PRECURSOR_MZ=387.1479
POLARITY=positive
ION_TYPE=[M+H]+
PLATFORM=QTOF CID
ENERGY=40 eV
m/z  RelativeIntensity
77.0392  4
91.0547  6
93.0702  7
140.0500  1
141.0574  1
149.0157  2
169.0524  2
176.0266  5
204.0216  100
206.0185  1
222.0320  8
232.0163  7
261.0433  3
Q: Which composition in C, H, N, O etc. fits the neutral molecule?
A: C21H23ClN2O3
Q: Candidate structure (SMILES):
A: CCOC1CC2(CCN(C(=O)c3cccc(Oc4ccc(Cl)cc4)n3)C2)C1
